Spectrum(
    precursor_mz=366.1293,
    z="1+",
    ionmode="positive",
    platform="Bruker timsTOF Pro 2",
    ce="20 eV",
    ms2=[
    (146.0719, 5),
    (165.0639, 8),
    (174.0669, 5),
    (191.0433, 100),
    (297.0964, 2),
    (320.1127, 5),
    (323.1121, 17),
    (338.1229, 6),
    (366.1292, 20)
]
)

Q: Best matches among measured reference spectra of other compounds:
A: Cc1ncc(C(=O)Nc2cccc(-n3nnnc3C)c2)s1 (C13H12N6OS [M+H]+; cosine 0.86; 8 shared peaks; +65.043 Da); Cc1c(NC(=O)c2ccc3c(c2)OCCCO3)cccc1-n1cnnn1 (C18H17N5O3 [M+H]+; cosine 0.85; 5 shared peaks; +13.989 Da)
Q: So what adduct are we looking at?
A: [M+H]+
Q: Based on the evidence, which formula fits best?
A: C15H14F3N7O
Q: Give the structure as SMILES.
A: Cc1nn(CC(F)(F)F)cc1C(=O)Nc1cccc(-n2nnnc2C)c1
